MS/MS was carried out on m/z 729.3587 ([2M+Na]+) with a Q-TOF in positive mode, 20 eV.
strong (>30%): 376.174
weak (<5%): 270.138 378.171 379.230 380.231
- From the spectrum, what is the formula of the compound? C19H23N5O2
- Deduce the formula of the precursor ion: C38H46N10NaO4+
